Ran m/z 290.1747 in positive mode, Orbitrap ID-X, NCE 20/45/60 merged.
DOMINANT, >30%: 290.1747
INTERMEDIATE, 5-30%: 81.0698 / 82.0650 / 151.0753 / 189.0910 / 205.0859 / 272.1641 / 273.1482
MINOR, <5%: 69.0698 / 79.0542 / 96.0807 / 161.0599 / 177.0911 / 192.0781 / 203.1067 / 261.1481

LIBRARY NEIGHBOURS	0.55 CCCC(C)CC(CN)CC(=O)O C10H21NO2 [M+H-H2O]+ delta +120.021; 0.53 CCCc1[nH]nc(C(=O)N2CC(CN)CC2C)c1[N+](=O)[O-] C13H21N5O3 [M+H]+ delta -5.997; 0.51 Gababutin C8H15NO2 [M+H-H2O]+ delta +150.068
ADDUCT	[M+H]+
NEUTRAL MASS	289.1678
FORMULA	C17H23NO3
NEUTRAL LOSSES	H3N (ammonia) to 273.1482, H2O (water) to 272.1641
RDBE	7
SMILES	C(C1CCNCC1)C1Cc2cc(OC)c(OC)cc2C1=O
